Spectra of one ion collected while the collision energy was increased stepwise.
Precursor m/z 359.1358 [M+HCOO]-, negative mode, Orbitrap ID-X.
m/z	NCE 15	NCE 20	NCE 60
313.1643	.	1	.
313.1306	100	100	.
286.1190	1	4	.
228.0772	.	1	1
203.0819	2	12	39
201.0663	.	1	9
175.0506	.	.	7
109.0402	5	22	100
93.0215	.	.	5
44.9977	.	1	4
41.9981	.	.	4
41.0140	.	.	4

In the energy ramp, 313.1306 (C16H17N4O3-) starts as the base peak and 109.0402 (C5H5N2O-) ends as it.
Peak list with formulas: 313.1306 C16H17N4O3-, 203.0819 C11H11N2O2-, 109.0402 C5H5N2O-. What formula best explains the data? C16H18N4O3. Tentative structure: O=C(c1cncc(O)c1)N1CCCCC1c1noc(C2CC2)n1.
